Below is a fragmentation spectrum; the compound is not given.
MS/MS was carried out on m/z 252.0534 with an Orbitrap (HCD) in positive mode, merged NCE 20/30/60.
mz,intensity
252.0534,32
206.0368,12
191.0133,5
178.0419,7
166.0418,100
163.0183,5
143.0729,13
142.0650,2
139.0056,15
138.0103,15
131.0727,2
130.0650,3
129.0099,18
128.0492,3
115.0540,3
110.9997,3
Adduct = [M+H]+
Formula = C11H10ClN3O2
Groups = carboxylic acid; benzene ring; aryl chloride
Smiles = CCc1c(C(=O)O)nnn1-c1cccc(Cl)c1
